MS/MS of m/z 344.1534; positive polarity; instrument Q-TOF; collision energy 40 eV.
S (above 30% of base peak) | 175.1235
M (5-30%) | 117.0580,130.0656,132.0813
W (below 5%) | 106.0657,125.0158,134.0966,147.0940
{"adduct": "[M+H]+", "neutral_mass": "343.1451", "precursor_ion": "C19H23ClN3O+", "fragments": "175.1235 C11H15N2+; 132.0813 C9H10N+; 130.0656 C9H8N+", "formula": "C19H22ClN3O", "rdbe": "10", "groups": "amide; tertiary amine; benzene ring; pyridine; pyrrolidine; aryl chloride", "smiles": "CC(C(=O)NCc1ccc(Cl)cc1)N1CCC(c2cccnc2)C1"}
